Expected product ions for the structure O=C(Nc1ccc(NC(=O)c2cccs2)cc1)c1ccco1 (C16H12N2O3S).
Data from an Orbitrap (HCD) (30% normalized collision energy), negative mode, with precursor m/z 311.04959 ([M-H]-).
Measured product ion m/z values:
| mz | rel_int | Ion |
| :-: | :-: | :-: |
| 311.05078 | 15 | C16H11N2O3S- |
| 243.02362 | 10 | C12H7N2O2S- |
| 227.04640 | 100 | C12H7N2O3- |
| 159.01981 | 7 | C8H3N2O2- |
| 82.99561 | 28 | C4H3S- |
| 67.01852 | 3 | C4H3O- |
